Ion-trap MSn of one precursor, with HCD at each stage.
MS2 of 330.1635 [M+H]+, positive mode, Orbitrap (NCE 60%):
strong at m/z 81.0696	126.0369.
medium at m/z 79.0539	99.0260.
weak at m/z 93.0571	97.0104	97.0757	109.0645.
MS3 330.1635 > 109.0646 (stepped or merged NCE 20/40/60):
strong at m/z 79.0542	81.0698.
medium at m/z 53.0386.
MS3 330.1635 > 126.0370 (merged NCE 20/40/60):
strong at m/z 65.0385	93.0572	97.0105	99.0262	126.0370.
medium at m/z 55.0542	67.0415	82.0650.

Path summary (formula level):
C18H24N3OS+ -(C11H15N3S)-> C7H9O+
C18H24N3OS+ -(C12H16N2O)-> C6H8NS+
{"formula": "C18H23N3OS", "smiles": "c1(C)cc(C)n(C(CNC(=O)C2CC=CCC2)c2cccs2)n1"}
